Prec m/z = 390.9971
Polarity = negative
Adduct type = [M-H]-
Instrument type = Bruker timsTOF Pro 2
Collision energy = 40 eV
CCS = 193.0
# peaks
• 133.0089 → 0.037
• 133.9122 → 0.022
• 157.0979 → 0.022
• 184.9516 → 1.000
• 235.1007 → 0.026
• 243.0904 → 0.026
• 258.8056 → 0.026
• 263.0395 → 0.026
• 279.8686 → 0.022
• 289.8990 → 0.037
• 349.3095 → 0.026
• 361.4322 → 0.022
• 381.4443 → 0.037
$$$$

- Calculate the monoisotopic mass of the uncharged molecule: 392.0042
- Molecular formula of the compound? C13H17BrN2O5S
- Interpreted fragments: 133.0089 C3H5N2O2S-
- Name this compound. 1-(2-bromo-4-methoxyphenyl)-3-(4-methoxy-1,1-dioxo-1lambda6-thiolan-3-yl)urea
- Which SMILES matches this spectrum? COc1ccc(NC(=O)NC2CS(=O)(=O)CC2OC)c(Br)c1
